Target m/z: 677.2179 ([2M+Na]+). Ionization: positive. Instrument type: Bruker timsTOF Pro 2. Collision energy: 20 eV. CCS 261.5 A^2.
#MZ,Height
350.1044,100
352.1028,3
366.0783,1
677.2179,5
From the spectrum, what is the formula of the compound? C15H21NO5S
